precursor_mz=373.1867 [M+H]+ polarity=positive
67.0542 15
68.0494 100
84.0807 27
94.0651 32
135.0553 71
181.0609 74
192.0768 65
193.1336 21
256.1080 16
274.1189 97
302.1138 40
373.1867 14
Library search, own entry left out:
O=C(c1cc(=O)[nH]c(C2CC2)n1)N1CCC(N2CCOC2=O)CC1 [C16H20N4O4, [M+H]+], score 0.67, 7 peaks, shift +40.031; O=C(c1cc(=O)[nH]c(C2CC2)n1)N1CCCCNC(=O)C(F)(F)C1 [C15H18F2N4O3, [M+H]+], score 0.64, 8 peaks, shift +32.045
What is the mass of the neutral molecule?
372.1798
Formula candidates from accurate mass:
C19H24N4O4 (-0.9 ppm), C18H32Cl2F2O (-1.1 ppm), C13H30Cl2N6O2 (-3.5 ppm), C19H27ClF2N2O (+3.8 ppm), C10H23F3N10S (+3.8 ppm); 35 CHNOPSFCl formulas within 5 ppm
Composition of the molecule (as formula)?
C19H24N4O4
Which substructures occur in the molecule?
amide; pyrrolidine; pyrimidine
Which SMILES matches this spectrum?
O=C(c1cc(=O)[nH]c(C2CC2)n1)N1CC2COCC2(C(=O)N2CCCC2)C1
MS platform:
Orbitrap ID-X
Energy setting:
45% (normalized)
